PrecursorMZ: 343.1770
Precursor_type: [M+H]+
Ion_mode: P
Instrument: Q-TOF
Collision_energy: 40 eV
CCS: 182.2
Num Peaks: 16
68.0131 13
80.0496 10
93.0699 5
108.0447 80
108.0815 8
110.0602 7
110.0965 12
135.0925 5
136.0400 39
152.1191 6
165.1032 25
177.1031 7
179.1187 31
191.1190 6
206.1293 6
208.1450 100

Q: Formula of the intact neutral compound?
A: C18H22N4O3
Q: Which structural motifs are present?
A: amide, pyrrolidine
Q: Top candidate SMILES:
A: C(=O)(c1conc1C1CC1)N1CC2CCCC2(c2nnc(CC)o2)C1
